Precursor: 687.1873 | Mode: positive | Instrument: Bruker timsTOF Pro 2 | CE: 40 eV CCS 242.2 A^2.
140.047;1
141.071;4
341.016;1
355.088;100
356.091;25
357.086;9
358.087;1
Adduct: [2M+Na]+
Neutral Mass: 332.0983
Formula: C20H16N2OS
Rdbe: 14
Smiles: c1ccc(Cc2nnc(SCc3cccc4ccccc34)o2)cc1
